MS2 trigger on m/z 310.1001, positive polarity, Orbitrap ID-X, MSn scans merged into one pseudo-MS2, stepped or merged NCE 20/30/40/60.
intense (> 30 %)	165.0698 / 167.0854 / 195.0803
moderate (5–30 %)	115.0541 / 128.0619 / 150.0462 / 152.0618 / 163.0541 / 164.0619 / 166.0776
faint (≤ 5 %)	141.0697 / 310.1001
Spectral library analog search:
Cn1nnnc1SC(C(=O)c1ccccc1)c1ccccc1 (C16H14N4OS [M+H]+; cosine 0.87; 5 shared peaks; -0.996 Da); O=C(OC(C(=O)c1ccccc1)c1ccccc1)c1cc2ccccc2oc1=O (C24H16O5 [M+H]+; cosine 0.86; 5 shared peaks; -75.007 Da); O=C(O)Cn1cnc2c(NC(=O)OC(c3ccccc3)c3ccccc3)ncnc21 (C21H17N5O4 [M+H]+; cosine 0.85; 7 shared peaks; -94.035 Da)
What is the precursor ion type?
[M+H]+
From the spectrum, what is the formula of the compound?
C17H15N3OS
Calculated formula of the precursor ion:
C17H16N3OS+
Assign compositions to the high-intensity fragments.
195.0803 C14H11O+; 167.0854 C13H11+; 165.0698 C13H9+
Predicted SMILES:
Cn1cnnc1SCc1ccc(C(=O)c2ccccc2)cc1
